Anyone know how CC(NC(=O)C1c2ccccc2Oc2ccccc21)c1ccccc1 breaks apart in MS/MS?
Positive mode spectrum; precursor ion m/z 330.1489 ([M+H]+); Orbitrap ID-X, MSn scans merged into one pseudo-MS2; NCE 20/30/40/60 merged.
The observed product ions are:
330.1485	38
226.0862	296
181.0647	1000
152.0619	288
151.0541	39
150.0463	51
126.0463	32
105.0697	399
103.0541	59
95.0490	80
79.0541	94
77.0384	125
51.0229	127
